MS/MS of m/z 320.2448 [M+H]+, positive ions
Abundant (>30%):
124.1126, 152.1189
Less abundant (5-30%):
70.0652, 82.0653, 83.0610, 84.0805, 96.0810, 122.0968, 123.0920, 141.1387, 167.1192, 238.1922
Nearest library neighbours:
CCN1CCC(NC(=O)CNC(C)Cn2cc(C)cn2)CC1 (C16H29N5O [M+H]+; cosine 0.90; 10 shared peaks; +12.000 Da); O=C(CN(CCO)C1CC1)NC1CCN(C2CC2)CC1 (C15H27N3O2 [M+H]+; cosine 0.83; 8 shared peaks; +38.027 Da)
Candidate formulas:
C17H29N5O (+1.0 ppm), C17H37NS2 (+2.4 ppm), C14H30FN5O2 (-2.6 ppm); 8 CHNOPSFCl formulas within 10 ppm
Chemical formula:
C17H29N5O
Structure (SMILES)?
Cc1cnn(CC(C)NCC(=O)NC2CCN(C3CC3)CC2)c1
Instrument:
Bruker timsTOF Pro 2
CE:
40 eV
Collision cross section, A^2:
178.3
